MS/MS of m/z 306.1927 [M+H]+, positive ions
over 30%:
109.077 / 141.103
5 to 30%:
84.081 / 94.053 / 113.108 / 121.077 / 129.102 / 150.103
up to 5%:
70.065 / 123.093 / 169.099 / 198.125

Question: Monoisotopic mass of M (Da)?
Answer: 305.1852
Question: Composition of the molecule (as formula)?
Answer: C15H23N5O2
Question: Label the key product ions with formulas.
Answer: 150.103 C8H12N3+, 141.103 C7H13N2O+, 109.077 C6H9N2+
Question: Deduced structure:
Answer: Cn1cnc2c1CCN(CC(=O)NC1CCCCNC1=O)C2
Question: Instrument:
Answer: Bruker timsTOF Pro 2
Question: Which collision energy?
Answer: 40 eV
Question: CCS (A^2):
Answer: 166.5
